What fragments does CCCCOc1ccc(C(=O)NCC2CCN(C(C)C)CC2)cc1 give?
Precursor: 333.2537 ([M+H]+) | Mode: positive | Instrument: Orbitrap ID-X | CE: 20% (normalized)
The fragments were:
major [> 30 %]: m/z 333.254 [C20H33N2O2+]
moderate [5–30 %]: m/z 164.118 177.091 [C11H13O2+]
minor [≤ 5 %]: m/z 140.143 [C9H18N+]
